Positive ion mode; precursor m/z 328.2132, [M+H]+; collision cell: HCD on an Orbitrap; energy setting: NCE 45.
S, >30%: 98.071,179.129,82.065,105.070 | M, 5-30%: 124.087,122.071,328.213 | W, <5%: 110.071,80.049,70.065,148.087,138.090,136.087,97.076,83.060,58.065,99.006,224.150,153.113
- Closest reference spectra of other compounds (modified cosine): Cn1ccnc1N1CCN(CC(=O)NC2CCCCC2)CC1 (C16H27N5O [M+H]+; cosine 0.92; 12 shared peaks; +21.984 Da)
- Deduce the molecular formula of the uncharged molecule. C18H25N5O
- Which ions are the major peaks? 179.129 C9H15N4+; 124.087 C6H10N3+; 105.070 C8H9+; 98.071 C4H8N3+; 82.065 C5H8N+
- Proposed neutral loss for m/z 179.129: C9H11NO
- What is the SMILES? Cc1ccc(CNC(=O)CN2CCN(c3nccn3C)CC2)cc1
